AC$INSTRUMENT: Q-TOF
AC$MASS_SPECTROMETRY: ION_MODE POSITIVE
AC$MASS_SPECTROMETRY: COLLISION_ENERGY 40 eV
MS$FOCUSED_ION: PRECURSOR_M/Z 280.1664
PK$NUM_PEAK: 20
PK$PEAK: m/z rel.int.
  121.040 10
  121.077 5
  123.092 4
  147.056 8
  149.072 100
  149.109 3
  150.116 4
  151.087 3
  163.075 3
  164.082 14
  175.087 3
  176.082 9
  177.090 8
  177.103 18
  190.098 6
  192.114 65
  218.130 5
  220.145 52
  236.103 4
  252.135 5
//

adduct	[M+H]+
formula	C14H21N3O3
smiles	CCN(CC)c1ccc(C(=O)NC(C)C(=O)OC)cn1
